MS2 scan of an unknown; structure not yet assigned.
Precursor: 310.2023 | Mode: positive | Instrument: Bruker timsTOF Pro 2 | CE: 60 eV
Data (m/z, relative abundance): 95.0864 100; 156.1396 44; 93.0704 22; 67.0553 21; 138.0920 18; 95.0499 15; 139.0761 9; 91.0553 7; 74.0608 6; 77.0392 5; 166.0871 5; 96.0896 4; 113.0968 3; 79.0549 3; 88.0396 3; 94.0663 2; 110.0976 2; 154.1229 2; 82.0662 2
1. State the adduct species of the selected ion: [M+H]+
2. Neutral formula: C17H27NO4
3. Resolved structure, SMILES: COC(=O)C1CCC(C(=O)N2CCOC3(CCCCC3)C2)C1
